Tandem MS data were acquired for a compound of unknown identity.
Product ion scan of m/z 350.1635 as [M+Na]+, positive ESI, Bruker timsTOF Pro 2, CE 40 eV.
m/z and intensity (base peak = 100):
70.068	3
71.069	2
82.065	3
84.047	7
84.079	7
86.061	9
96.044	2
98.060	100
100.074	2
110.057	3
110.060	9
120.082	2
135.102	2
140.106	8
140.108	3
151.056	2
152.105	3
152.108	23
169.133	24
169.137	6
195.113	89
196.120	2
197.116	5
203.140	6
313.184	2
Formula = C19H22FN3O
Smiles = n1[nH]c(C2CCN(C(=O)C3CCc4cc(F)ccc43)CC2)cc1C
